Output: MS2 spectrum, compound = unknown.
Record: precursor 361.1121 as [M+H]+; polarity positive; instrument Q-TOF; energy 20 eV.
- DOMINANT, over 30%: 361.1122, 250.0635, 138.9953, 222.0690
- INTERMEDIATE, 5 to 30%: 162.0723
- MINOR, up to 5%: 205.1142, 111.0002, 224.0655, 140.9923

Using [M+H]+, the arithmetic 361.1121 - 1.0073 gives 360.1048 Da for M.
110 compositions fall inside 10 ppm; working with C19H18ClFN2O2 (+2.1 ppm; RDBE 11).
Which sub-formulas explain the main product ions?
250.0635 C13H13ClNO2+, loss of C6H6FN
205.1142 C12H14FN2+, loss of C7H5ClO2
162.0723 C10H9FN+, loss of C9H10ClNO2
Fragmentation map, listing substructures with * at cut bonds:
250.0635 *C(=O)C1CCN(C(=O)c2ccc(Cl)cc2)CC1
Hence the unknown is O=C(Nc1ccc(F)cc1)C1CCN(C(=O)c2ccc(Cl)cc2)CC1, corresponding to C19H18ClFN2O2.
